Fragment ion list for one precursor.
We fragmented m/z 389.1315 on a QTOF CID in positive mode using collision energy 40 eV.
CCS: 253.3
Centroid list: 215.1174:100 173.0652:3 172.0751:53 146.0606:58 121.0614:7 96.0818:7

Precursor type [M+Na]+; M(neutral) = 389.1315 - 22.9892 = 366.1423 Da.
formula_candidates=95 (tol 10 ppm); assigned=C16H17F3N6O; error=+1.9 ppm; rdbe=10
Candidate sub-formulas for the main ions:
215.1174 C13H15N2O+, loss of C3H2F3N4Na
172.0751 C11H10NO+, loss of C5H7F3N5Na
146.0606 C9H8NO+, loss of C7H9F3N5Na
96.0818 C6H10N+, loss of C10H7F3N5NaO
Output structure FC(F)(F)Cn1nnnc1CN1CCCC(c2nc3ccccc3o2)C1, formula C16H17F3N6O.
